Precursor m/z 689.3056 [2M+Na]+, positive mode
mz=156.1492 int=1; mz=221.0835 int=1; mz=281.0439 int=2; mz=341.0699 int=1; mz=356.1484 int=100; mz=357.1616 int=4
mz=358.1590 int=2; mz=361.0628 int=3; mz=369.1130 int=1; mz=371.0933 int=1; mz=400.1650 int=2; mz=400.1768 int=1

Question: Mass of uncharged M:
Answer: 333.1576
Question: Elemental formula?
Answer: C18H23NO5
Question: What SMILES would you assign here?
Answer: COc1cccc(C2(C(=O)N3CCOC(C(=O)O)C3)CCCC2)c1
Question: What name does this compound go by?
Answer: 4-[1-(3-methoxyphenyl)cyclopentanecarbonyl]morpholine-2-carboxylic acid
Question: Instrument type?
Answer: Bruker timsTOF Pro 2
Question: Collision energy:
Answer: 20/40/60 eV combined
Question: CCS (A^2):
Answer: 246.0
